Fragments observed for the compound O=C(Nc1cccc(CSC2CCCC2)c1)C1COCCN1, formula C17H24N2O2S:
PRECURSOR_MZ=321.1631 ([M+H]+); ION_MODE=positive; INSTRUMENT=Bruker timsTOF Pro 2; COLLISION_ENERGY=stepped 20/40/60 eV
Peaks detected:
strong (>30%): 86.061
medium (5-30%): 191.119 219.114 321.164
weak (<5%): 84.045 106.066 108.082
